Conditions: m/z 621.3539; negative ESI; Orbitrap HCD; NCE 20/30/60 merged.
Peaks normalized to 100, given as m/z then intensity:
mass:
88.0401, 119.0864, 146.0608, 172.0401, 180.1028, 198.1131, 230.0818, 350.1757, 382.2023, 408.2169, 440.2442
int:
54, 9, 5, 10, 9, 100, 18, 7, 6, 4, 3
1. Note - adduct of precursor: [M-H]-
2. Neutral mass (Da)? 622.3618
3. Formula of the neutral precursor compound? C36H50N2O7
4. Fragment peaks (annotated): 440.2442 C26H34NO5-; 408.2169 C25H30NO4-; 198.1131 C10H16NO3-; 180.1028 C10H14NO2-; 146.0608 C9H8NO-; 88.0401 C3H6NO2-
5. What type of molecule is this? Phenylpropanoids and polyketides > Macrolactams
6. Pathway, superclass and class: Polyketides > Macrolides > Ansa macrolides
7. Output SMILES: COC1C=CC=CC=CCC(OC(=O)C(C)NC(=O)C2CCCCC2)C(C)C(O)C(C)=CCCc2cc(O)cc(c2)NC(=O)C1
8. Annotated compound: Trienomycin A
